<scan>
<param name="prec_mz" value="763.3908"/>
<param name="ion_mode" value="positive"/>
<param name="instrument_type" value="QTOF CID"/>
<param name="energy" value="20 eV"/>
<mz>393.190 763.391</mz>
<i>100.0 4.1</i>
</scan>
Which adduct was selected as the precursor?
[2M+Na]+
Determine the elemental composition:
C20H26N4O3
Which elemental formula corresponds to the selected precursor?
C40H52N8NaO6+
